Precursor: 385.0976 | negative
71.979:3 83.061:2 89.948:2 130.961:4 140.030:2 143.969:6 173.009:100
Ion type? [M-H]-. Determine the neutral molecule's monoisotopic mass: 386.1047. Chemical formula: C16H20F2N4OS2. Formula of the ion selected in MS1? C16H19F2N4OS2-. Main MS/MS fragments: 143.969 C3H2N3S2-. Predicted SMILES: CCCNc1nnc(SCC(=O)N(C)C(C)c2ccc(F)c(F)c2)s1. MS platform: Bruker timsTOF Pro 2. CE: 40 eV. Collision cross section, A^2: 186.1.
